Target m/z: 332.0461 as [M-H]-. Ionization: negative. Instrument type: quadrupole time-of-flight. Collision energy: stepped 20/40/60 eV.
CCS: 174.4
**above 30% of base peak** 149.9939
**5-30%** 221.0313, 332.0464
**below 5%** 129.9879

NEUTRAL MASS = 333.0530
FORMULA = C11H13F2N5OS2
RDBE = 7
SMILES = CCN(CCc1nccs1)C(=O)Nc1nnc(C(F)F)s1
NAME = 1-[5-(difluoromethyl)-1,3,4-thiadiazol-2-yl]-3-ethyl-3-[2-(1,3-thiazol-2-yl)ethyl]urea
